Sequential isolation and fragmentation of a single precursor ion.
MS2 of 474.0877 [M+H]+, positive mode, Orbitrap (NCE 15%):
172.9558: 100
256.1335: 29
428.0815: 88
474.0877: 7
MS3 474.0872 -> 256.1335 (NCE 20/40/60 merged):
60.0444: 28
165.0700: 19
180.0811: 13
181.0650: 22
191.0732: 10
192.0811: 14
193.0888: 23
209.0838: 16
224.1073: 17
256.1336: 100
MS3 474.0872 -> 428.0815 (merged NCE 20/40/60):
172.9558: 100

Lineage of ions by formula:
C24H22Cl2NO5+ -(C8H4Cl2O3)-> C16H18NO2+
C24H22Cl2NO5+ -(CH2O2)-> C23H20Cl2NO3+
Best-fit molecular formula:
C24H21Cl2NO5
Elucidated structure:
COc1cccc(OC)c1-c1ccc(CC(NC(=O)c2c(Cl)cccc2Cl)C(=O)O)cc1
